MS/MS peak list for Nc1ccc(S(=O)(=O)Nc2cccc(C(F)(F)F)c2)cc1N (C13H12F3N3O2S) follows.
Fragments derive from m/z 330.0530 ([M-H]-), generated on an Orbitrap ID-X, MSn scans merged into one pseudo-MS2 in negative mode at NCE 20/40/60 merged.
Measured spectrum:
big peaks [over 30%]: [160.0377 [C7H5F3N-], 330.0529 [C13H11F3N3O2S-]]
mid-size peaks [5 to 30%]: [100.0193, 120.0255 [C7H3FN-], 158.0223 [C7H3F3N-], 159.0296, 206.0722]
small peaks [up to 5%]: [49.0082, 50.0035, 68.9957 [CF3-], 74.0036, 98.0037, 118.0099 [C7HFN-], 138.0161 [C7H2F2N-], 140.0318 [C7H4F2N-], 266.0906]
